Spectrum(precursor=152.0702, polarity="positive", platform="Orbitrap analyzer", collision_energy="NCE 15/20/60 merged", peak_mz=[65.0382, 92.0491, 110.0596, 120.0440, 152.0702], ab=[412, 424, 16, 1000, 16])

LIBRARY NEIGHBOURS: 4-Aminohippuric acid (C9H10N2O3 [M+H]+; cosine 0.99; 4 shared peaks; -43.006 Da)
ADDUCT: [M+H]+
CANDIDATE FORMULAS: C8H9NO2 (-2.7 ppm), C3H10ClN5 (+3.0 ppm)
FORMULA: C8H9NO2
PRECURSOR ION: C8H10NO2+
FRAGMENTS: 120.0440 C7H6NO+; 92.0491 C6H6N+
CLASS: Benzene and substituted derivatives
SMILES: COC(=O)c1ccccc1N
NAME: Methyl anthranilate
REPORTED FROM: Brassica rapa
